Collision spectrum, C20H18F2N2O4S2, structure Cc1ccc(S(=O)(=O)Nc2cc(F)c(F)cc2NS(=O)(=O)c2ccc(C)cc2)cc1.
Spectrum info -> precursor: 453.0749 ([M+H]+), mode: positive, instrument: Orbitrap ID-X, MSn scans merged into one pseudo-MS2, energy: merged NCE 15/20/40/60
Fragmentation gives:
M (5-30%) at m/z 109.0646; 139.0205; 143.0412 [C6H5F2N2+]; 230.0651.
S (30-100%) at m/z 65.0384; 91.0541 [C7H7+]; 263.0449.
